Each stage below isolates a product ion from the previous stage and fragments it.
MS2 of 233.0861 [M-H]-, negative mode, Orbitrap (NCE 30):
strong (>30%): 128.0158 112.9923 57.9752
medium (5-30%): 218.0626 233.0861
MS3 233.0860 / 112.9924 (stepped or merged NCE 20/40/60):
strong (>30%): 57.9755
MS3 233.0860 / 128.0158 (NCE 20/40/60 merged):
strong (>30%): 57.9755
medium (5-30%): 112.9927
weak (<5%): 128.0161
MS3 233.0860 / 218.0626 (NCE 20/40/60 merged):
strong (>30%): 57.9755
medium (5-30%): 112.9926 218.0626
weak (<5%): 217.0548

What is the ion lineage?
C11H13N4S-, minus C9H12 gives C2HN4S-
C11H13N4S-, minus C8H9 gives C3H4N4S-
C11H13N4S-, minus CH3 gives C10H10N4S-
Neutral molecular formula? C11H14N4S
Any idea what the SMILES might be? CSc1n[nH]c(NCc2cccc(C)c2)n1
